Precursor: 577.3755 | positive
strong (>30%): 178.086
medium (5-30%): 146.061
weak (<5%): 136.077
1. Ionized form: [2M+H]+
2. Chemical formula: C17H24N2O2
3. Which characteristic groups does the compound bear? amide; methoxy; secondary amine; benzene ring
4. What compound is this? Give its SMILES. COc1ccc(CNC2CC3CCC2C3)cc1NC(C)=O
5. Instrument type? Bruker timsTOF Pro 2
6. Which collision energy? 60 eV
7. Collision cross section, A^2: 231.7
